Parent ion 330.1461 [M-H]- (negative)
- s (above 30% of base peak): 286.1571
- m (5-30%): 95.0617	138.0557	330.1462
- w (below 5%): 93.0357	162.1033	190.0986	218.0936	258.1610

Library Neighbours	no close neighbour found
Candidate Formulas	C17H21N3O4 (+0.5 ppm), C10H21N9O2S (-1.6 ppm), C9H22FN5O7 (+9.2 ppm); 44 CHNOPSFCl formulas within 10 ppm
Formula	C17H21N3O4
Groups	carboxylic acid, amide, pyrrolidine, furan, pyrazole
Name	5-[2-(1,5-dimethyl-1H-pyrazol-4-yl)pyrrolidine-1-carbonyl]-2-ethylfuran-3-carboxylic acid
Smiles	CCc1oc(C(=O)N2CCCC2c2cnn(C)c2C)cc1C(=O)O
Instrument	Bruker timsTOF Pro 2
Collision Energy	stepped 20/40/60 eV
Ccs	180.9
